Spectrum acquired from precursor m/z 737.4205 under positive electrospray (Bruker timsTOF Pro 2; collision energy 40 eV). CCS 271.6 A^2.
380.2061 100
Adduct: [2M+Na]+
Neutral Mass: 357.2165
Formula: C19H27N5O2
